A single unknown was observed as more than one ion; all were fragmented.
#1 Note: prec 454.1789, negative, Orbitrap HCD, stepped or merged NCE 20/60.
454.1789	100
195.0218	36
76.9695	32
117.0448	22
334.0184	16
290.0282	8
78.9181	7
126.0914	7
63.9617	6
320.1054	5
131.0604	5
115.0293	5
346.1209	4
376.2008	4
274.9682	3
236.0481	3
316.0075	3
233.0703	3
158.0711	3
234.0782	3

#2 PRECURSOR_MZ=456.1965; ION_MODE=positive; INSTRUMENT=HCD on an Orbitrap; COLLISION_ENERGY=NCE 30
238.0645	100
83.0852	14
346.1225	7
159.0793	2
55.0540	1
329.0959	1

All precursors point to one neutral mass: 455.1862 from 454.1789 as [M-H]-; 455.1892 from 456.1965 as [M+H]+.
What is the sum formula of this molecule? C24H29N3O4S
Annotated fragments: from the [M+H]+ precursor, 346.1225 C17H20N3O3S+, 238.0645 C10H12N3O2S+, 83.0852 C6H11+
Best-matching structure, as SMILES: COc1ccc(C2CC(c3cccc(NS(C)(=O)=O)c3)=NN2C(=O)C2CCCCC2)cc1
